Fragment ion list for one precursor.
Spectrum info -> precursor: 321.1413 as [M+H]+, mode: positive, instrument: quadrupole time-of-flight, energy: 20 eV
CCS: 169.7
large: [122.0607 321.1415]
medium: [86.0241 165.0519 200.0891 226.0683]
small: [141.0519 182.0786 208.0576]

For [M+H]+ the neutral molecule weighs 321.1413 - 1.0073 = 320.1340.
A 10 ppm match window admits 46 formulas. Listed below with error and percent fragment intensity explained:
C17H18F2N2O2 +1.2 ppm, 100%
C11H20N4O7 +2.6 ppm, 97%
C10H15F3N8O +6.0 ppm, 91%
Formula C17H18F2N2O2 matches the most product ion signal (+1.2 ppm, 9 rings plus double bonds).
Identify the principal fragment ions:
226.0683 C11H10F2NO2+, loss of C6H9N
200.0891 C10H12F2NO+, loss of C7H7NO
182.0786 C10H10F2N+, loss of C7H9NO2
165.0519 C10H7F2+, loss of C7H12N2O2
141.0519 C8H7F2+, loss of C9H12N2O2
86.0241 C3H4NO2+, loss of C14H15F2N
Which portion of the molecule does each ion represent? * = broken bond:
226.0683 *C(=O)N1CC(O)CC1c1ccc(F)c(F)c1
200.0891 *N1CC(O)CC1c1ccc(F)c(F)c1
182.0786 *C1CC(c2ccc(F)c(F)c2)N(*)C1
141.0519 *CC(*)c1ccc(F)c(F)c1
Hence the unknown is Cc1cc(C)c(C(=O)N2CC(O)CC2c2ccc(F)c(F)c2)[nH]1, corresponding to C17H18F2N2O2.
